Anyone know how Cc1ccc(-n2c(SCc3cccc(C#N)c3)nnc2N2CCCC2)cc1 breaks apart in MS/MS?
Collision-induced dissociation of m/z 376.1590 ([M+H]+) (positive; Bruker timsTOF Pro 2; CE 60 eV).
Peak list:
5-30%:
70.0656	91.0550	160.0875	163.0332	164.0403	205.0670	217.0548	232.0765	259.1014
>30%:
145.0770	187.1236	231.0701
